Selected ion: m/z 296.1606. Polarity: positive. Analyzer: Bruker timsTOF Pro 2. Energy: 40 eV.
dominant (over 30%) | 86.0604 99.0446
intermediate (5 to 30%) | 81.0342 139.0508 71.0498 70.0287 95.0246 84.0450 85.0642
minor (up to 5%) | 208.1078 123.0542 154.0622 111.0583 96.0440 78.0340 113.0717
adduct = [M+H]+
candidate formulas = C14H21N3O4 (+0.4 ppm), C14H27ClFNS (-1.2 ppm), C7H18F5N7 (-3.6 ppm), C12H18FN7O (-8.0 ppm); 19 CHNOPSFCl formulas within 10 ppm
formula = C14H21N3O4
smiles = CCOC1CC(C(=O)N2CCOCC2c2noc(C)n2)C1
